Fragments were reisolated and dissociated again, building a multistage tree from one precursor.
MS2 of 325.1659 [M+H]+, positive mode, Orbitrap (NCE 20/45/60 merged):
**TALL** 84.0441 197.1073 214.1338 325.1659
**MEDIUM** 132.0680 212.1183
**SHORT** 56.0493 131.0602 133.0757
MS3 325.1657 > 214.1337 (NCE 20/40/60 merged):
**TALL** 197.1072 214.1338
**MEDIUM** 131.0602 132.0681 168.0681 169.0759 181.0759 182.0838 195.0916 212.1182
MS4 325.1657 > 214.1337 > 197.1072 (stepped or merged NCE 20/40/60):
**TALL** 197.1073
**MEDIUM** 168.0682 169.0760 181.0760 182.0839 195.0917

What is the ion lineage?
C18H21N4O2+ -(C5H5NO2)-> C13H16N3+ -(H3N)-> C13H13N2+
- What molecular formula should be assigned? C18H20N4O2
- Suggested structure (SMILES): C1(C(=O)N2CCC(c3ccc4cccnc4n3)CC2)CCC(=O)N1
